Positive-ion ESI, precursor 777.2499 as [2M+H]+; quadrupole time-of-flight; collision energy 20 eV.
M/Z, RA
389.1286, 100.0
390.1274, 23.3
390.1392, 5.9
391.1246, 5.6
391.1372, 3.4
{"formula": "C18H20N4O4S"}
